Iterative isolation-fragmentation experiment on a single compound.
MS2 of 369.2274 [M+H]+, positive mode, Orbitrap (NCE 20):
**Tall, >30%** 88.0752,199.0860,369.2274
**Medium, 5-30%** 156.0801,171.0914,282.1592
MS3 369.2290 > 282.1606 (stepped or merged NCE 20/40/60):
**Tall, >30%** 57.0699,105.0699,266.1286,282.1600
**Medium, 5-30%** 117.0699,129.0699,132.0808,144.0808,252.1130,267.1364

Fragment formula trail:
C21H29N4O2+ -(C4H9NO)-> C17H20N3O+
{"formula": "C21H28N4O2", "smiles": "Cc1ccc(C(CNc2oc(C(C)(C)C)nc2C#N)N2CCOCC2)cc1"}
